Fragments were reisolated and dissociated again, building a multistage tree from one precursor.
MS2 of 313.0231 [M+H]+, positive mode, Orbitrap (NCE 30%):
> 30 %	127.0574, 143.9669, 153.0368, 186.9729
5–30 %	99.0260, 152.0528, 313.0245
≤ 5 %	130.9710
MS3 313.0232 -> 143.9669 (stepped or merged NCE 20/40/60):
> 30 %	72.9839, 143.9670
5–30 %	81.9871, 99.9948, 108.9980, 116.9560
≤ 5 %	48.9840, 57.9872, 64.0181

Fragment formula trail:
C13H14ClN2OS2+ -(C8H11NOS)-> C5H3ClNS+
Formula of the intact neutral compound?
C13H13ClN2OS2
SMILES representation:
CCc1c(C(=O)NN=Cc2ccc(Cl)s2)csc1C
